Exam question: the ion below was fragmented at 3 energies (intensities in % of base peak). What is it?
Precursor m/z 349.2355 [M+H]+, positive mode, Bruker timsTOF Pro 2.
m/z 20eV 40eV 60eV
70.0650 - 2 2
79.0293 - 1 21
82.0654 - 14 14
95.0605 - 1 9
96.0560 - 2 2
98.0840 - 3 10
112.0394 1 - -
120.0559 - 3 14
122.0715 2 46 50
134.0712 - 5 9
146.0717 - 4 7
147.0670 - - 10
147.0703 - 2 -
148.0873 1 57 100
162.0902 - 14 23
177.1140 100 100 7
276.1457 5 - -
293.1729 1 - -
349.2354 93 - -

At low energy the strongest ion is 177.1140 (C9H13N4+), but at high energy 148.0873 (C8H10N3+) outgrows it.
FRAGMENTS	177.1140 C9H13N4+, 148.0873 C8H10N3+, 122.0715 C6H8N3+, 120.0559 C6H6N3+, 82.0654 C5H8N+, 79.0293 C4H3N2+
FORMULA	C17H28N6O2
SMILES	CN(CC(=O)NC(C)(C)C)C(=O)CN1CCN(c2cnccn2)CC1
